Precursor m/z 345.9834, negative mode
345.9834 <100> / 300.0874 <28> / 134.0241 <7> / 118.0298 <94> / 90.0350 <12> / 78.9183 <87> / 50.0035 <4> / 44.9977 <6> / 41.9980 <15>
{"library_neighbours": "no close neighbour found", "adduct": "[M-H]-", "formula": "C14H10BrN3O3", "diagnostic_ions": "78.9183 = bromide, 41.9980 = cyanate", "smiles": "O=C(NN=Cc1ccc2c(c1)OCO2)c1cncc(Br)c1", "instrument": "Orbitrap ID-X, MSn scans merged into one pseudo-MS2", "collision_energy": "merged NCE 20/40/45/60"}
